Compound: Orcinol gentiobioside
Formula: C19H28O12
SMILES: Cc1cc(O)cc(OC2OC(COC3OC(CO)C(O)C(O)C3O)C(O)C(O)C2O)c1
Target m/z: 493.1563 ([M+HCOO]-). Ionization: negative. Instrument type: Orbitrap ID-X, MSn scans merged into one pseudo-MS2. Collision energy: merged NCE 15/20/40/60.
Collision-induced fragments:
# s, > 30 %
59.0136; 71.0136; 89.0242; 101.0242; 123.0450; 323.0973; 447.1503
# m, 5–30 %
73.0292; 79.0553; 85.0293; 97.0293; 113.0243; 119.0348; 125.0242; 161.0452; 179.0553
